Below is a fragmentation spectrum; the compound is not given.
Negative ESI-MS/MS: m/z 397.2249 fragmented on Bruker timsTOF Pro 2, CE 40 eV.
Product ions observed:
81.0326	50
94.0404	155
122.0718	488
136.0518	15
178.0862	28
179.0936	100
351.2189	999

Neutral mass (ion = [M+HCOO]-): 397.2249 - 44.9982 = 352.2267 Da.
formula_candidates=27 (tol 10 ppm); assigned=C21H28N4O; error=+1.1 ppm; rdbe=10
Which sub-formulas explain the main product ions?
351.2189 C21H27N4O-, loss of formic acid from the adduct (CH2O2)
179.0936 C8H11N4O-, loss of C14H18O2
122.0718 C6H8N3-, loss of C16H21NO3
94.0404 C4H4N3-, loss of C18H25NO3
81.0326 C5H5O-, loss of C17H24N4O2
These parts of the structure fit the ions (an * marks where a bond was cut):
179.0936 *CNC(=O)C1CCc2nncn2C1
122.0718 *C1CCc2nncn2C1
Identified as C(NC(=O)C1CCc2nncn2C1)C1(c2ccc(C)cc2C)CCCC1 (molecular formula C21H28N4O).
